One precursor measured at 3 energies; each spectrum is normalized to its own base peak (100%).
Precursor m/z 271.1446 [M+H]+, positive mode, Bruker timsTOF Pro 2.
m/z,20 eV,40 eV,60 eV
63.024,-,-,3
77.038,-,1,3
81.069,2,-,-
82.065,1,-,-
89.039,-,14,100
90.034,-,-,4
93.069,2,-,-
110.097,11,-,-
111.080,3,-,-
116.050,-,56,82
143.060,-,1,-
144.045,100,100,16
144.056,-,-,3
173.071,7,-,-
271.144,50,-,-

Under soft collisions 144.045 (C9H6NO+) leads; under hard collisions 89.039 (C7H5+) leads.
- Assign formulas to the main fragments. 144.045 C9H6NO+, 116.050 C8H6N+, 110.097 C7H12N+, 89.039 C7H5+
- Chemical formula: C16H18N2O2
- What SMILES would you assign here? Cc1ccc(C(=O)N2CC(C3CCOC3)C2)cc1C#N
